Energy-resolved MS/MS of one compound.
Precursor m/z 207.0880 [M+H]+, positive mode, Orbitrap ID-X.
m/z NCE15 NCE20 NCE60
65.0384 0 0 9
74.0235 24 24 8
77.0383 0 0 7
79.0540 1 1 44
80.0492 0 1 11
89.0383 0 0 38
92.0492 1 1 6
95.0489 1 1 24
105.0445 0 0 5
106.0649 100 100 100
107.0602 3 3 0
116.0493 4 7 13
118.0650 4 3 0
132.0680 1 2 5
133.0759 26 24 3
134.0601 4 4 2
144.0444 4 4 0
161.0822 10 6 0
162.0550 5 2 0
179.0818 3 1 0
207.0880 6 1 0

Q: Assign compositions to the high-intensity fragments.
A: 161.0822 C8H9N4+, 116.0493 C8H6N+, 89.0383 C7H5+, 79.0540 C6H7+, 74.0235 C2H4NO2+
Q: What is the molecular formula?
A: C9H10N4O2
Q: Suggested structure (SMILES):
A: [N-]=[N+]=Nc1ccc(CC(N)C(=O)O)cc1
Q: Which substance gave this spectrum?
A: 4-Azido-L-phenylalanine
